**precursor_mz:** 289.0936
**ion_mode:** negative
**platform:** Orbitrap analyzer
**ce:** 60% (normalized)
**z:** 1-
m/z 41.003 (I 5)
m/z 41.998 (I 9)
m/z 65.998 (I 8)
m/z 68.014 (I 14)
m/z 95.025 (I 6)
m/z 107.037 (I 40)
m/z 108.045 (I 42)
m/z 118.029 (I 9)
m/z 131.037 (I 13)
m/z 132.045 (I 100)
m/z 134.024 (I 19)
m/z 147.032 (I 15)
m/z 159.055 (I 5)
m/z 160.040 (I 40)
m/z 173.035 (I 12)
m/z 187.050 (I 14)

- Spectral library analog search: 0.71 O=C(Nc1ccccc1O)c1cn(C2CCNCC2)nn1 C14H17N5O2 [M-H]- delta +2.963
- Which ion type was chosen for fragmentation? [M-H]-
- Molecule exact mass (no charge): 290.1015
- What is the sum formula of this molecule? C13H14N4O4
- What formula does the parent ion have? C13H13N4O4-
- What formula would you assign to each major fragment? 134.024 C7H4NO2-, 132.045 C8H6NO-, 118.029 C7H4NO-, 108.045 C6H6NO-, 41.998 CNO-
- Does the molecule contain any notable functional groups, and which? carboxylic acid; amide; benzene ring
- Predicted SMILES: CCOc1ccccc1NC(=O)c1cn(CC(=O)O)nn1
